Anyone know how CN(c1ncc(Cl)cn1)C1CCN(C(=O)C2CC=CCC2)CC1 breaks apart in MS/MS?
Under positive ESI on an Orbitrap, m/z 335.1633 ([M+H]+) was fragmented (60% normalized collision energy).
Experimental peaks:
mass/charge | height | label
42.0337 | 3.6 | C2H4N+
53.0384 | 2.8 | C4H5+
55.0539 | 21.4 | C4H7+
56.0492 | 31.7 | C3H6N+
67.0539 | 8.4 | C5H7+
79.0539 | 14.6 | C6H7+
81.0695 | 99.0 | C6H9+
84.0804 | 100.0 | C5H10N+
91.0539 | 2.4 | C7H7+
110.0596 | 2.2 | C6H8NO+
119.0853 | 2.9 | 
136.0866 | 4.5 | C7H10N3+
144.0321 | 6.4 | C5H7ClN3+
150.0907 | 2.8 | C9H12NO+
182.0484 | 2.8 | C8H9ClN3+
